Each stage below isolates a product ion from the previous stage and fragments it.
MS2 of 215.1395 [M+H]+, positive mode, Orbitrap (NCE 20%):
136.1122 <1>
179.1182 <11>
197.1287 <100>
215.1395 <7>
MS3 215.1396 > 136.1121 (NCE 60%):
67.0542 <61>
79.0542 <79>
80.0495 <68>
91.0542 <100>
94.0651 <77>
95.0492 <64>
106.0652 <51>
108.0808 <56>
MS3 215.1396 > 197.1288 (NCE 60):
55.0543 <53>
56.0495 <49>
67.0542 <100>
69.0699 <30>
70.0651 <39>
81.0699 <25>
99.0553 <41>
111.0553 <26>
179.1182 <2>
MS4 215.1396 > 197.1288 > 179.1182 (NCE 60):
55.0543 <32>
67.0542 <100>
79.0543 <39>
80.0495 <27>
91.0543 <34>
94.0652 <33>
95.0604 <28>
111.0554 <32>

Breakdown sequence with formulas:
C10H19N2O3+ -(CH5NO3)-> C9H14N+
C10H19N2O3+ -(H2O)-> C10H17N2O2+ -(H2O)-> C10H15N2O+
Formula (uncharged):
C10H18N2O3
Class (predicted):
Lipids and lipid-like molecules > Fatty Acyls > Fatty acids and conjugates
Pathway, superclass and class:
Alkaloids > Histidine alkaloids
Deduced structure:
CC1NC(=O)NC1CCCCCC(=O)O
Compound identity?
d-Desthiobiotin
